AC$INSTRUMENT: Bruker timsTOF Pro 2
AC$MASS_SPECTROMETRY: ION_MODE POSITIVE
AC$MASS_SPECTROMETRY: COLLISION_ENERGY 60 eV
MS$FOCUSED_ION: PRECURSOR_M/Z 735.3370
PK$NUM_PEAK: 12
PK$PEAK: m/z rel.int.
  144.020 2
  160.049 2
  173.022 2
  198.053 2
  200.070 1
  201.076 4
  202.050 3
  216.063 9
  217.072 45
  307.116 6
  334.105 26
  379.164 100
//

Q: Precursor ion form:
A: [2M+Na]+
Q: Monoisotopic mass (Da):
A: 356.1736
Q: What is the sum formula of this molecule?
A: C20H24N2O4
Q: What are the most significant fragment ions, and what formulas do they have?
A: 379.164 C20H24N2NaO4+, 334.105 C18H17NNaO4+, 216.063 C10H11NNaO3+, 202.050 C11H8NO3+
Q: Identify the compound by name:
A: 2-{[(2,3-dimethylphenyl)carbamoyl]methoxy}-3-methoxy-N,N-dimethylbenzamide
Q: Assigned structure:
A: COc1cccc(C(=O)N(C)C)c1OCC(=O)Nc1cccc(C)c1C
